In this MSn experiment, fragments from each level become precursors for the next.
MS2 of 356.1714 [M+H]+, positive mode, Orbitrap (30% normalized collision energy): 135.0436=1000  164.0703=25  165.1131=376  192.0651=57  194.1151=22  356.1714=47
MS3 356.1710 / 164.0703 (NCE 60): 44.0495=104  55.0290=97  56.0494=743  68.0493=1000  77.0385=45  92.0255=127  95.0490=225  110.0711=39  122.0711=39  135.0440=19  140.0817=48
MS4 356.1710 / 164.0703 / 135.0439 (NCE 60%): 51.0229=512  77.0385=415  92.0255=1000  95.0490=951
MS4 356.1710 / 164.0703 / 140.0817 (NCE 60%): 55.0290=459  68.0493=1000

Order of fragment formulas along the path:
C18H22N5O3+, minus C9H12N4O gives C9H10NO2+, minus CH3N gives C8H7O2+
formula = C18H21N5O3
smiles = COc1ccccc1C(=O)NCC(=O)N1CCn2c(nnc2C2CC2)C1
